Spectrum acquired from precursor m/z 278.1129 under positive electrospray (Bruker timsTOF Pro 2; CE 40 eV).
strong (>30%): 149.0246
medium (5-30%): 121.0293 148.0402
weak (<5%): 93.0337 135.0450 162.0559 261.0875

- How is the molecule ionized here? [M+H]+
- Which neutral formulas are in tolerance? C13H15N3O4 (-2.3 ppm), C8H15F4N3O3 (+2.4 ppm), C14H16FN3S (+2.6 ppm), C9H11N9O2 (+7.4 ppm), C6H15ClF3N7 (+9.6 ppm); 22 CHNOPSFCl formulas within 10 ppm
- Which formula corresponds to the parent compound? C13H15N3O4
- Precursor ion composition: C13H16N3O4+
- Fragment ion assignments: 261.0875 C13H13N2O4+; 149.0246 C8H5O3+; 148.0402 C8H6NO2+; 121.0293 C7H5O2+
- Deduced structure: N(C(=O)c1cccc(C(=O)O)c1)C1CCN(C(N)=O)C1
